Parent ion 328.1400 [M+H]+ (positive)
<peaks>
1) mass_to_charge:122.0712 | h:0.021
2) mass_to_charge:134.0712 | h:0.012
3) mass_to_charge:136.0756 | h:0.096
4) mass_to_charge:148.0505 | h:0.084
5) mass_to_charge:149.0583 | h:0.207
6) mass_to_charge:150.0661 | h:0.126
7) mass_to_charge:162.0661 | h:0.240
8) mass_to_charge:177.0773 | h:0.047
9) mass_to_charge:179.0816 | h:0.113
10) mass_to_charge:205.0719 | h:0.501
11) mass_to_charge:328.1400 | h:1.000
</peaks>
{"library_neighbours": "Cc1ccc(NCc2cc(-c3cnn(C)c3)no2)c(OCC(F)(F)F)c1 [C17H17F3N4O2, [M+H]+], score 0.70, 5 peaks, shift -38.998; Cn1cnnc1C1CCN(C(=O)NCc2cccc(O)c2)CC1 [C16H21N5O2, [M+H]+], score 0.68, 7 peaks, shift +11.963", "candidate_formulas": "C16H25NO2S2 (+0.2 ppm), C16H17N5O3 (-1.3 ppm), C11H18ClN9O (+1.3 ppm), C13H26FNO3S2 (-3.3 ppm), C13H23F2NO4S (+3.5 ppm); 22 CHNOPSFCl formulas within 5 ppm", "formula": "C16H17N5O3", "fragments": "205.0719 C9H9N4O2+, 162.0661 C8H8N3O+, 149.0583 C7H7N3O+", "smiles": "n1ccncc1C1(C)NC(=O)N(Cc2noc3c2CCCC3)C1=O", "instrument": "Orbitrap ID-X", "collision_energy": "NCE 20%"}
